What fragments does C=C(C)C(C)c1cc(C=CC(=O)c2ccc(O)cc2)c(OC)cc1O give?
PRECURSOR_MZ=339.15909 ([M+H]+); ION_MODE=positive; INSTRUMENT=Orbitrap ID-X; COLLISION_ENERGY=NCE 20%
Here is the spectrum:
121.02805 ... 50 [C7H5O2+]
219.10159 ... 3
245.11719 ... 8 [C15H17O3+]
271.09661 ... 3 [C16H15O4+]
297.14866 ... 20 [C19H21O3+]
339.15913 ... 100 [C21H23O4+]
